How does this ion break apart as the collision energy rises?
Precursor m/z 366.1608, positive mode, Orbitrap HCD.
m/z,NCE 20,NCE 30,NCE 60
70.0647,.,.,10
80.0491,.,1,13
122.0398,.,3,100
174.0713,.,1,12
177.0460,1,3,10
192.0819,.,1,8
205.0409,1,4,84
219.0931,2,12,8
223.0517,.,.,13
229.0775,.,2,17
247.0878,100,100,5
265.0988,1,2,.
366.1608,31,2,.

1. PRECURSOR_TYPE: [M+H]+
2. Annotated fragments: 247.0878 C13H12FN2O2+, 229.0775 C13H10FN2O+, 219.0931 C12H12FN2O+, 205.0409 C10H6FN2O2+
3. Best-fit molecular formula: C21H20FN3O2
4. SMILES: CCCOc1cn(-c2ccc(F)cc2)nc1C(=O)N1CCc2ccccc21
